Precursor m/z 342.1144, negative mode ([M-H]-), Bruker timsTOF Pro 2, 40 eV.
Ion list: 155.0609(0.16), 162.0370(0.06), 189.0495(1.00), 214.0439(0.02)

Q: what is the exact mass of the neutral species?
343.1215
Formula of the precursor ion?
C15H16N7OS-
Exercise: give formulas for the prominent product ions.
189.0495 C10H9N2S-; 162.0370 C9H8NS-
Looking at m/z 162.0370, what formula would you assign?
C9H8NS-
Loss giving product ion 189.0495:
C5H7N5O
Suggest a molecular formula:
C15H17N7OS
Rings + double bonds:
11
Substructures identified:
urea; benzene ring; thiazole
What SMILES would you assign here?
Cc1ccccc1-c1cnc(NC(=O)NC(C)c2nnnn2C)s1
Any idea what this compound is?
1-[1-(1-methyl-1H-1,2,3,4-tetrazol-5-yl)ethyl]-3-[5-(2-methylphenyl)-1,3-thiazol-2-yl]urea
